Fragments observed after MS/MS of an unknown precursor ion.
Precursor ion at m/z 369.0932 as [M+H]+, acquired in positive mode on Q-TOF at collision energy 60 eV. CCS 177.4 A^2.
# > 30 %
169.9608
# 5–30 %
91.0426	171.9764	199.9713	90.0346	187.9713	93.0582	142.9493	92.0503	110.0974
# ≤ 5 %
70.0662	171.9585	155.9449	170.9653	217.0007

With [M+H]+ as the ion type, we get M = 369.0932 - 1.0073 = 368.0859.
Allowing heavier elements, C15H21BrN4O2 fits at +3.1 ppm (RDBE 7).
Fragment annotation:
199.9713 C7H7BrNO+, loss of C8H15N3O
187.9713 C6H7BrNO+, loss of C9H15N3O
171.9764 C6H7BrN+, loss of C9H15N3O2
169.9608 C6H5BrN+, loss of C9H17N3O2
110.0974 C7H12N+, loss of C8H10BrN3O2
93.0582 C6H7N+, loss of C9H15BrN3O2
92.0503 C6H6N+, loss of C9H16BrN3O2
91.0426 C6H5N+, loss of C9H17BrN3O2
90.0346 C6H4N+, loss of C9H18BrN3O2
Here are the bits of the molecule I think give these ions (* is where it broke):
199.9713 *Cc1cc(Br)cnc1OC
187.9713 *c1cc(Br)cnc1OC
171.9764 *Cc1cc(Br)cnc1*
169.9608 *Cc1cc(Br)cnc1*
Verdict: COc1ncc(Br)cc1CNC(=O)NCC1CCN1C1CC1 (formula C15H21BrN4O2).
